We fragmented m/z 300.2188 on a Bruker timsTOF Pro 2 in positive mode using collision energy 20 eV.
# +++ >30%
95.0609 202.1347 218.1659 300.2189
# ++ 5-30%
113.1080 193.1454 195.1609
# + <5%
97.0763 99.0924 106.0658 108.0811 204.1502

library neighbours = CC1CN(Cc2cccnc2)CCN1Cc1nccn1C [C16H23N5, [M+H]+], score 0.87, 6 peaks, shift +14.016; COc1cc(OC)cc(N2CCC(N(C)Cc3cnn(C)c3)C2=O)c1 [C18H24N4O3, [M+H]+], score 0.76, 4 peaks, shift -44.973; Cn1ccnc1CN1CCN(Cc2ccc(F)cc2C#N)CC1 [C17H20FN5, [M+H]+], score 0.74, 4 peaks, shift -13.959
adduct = [M+H]+
candidate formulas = C17H25N5 (+1.8 ppm), C14H26FN5O (-2.1 ppm), C16H30ClN3 (-4.4 ppm), C16H29NO4 (+6.2 ppm), C14H29N5S (-9.5 ppm); 6 CHNOPSFCl formulas within 10 ppm
formula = C17H25N5
fragments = 218.1659 C13H20N3+, 204.1502 C12H18N3+, 202.1347 C12H16N3+, 195.1609 C10H19N4+, 193.1454 C10H17N4+, 113.1080 C6H13N2+, 106.0658 C7H8N+, 95.0609 C5H7N2+
smiles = CC1CN(C(C)c2cccnc2)CCN1Cc1nccn1C
